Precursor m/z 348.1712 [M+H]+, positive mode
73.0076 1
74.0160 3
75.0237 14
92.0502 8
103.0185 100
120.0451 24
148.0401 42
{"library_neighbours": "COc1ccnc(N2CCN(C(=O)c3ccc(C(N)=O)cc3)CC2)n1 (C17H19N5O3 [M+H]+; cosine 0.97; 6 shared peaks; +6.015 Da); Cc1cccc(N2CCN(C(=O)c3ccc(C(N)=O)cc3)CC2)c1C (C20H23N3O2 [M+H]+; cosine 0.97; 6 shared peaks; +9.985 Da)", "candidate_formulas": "C21H21N3O2 (+1.6 ppm), C11H22FN9OS (-3.7 ppm), C11H27F2N5OS2 (+4.1 ppm), C11H27FN3O6P (+5.1 ppm), C16H19F2N7 (-8.9 ppm); 51 CHNOPSFCl formulas within 10 ppm", "formula": "C21H21N3O2", "smiles": "NC(=O)c1ccc(C(=O)N2CCC(c3cc4ccccc4[nH]3)CC2)cc1", "instrument": "Bruker timsTOF Pro 2", "collision_energy": "60 eV", "ccs": "186.7"}
